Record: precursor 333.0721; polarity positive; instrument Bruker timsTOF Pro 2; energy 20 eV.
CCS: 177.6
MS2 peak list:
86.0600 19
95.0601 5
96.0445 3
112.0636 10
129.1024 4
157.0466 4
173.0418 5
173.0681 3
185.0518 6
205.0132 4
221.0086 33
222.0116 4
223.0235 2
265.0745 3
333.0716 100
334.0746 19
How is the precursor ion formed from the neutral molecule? [M+H]+
Assigned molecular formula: C13H14F2N2O4S
Tentative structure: Cc1noc(NS(=O)(=O)c2ccc(OCC(F)F)cc2)c1C
Any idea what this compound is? 4-(2,2-difluoroethoxy)-N-(3,4-dimethyl-1,2-oxazol-5-yl)benzene-1-sulfonamide
